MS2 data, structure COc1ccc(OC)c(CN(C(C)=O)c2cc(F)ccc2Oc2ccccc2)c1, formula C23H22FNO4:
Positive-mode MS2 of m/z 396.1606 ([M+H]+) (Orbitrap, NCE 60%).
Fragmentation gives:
strong (>30%): 91.0539 [C7H7+] 121.0646 [C8H9O+] 151.0753 [C9H11O2+]
medium (5-30%): 95.0489 [C6H7O+] 123.0802 [C8H11O+] 139.0753 [C8H11O2+]
weak (<5%): 77.0383 [C6H5+] 93.0696 [C7H9+] 106.0410 [C7H6O+] 108.0567 [C7H8O+]
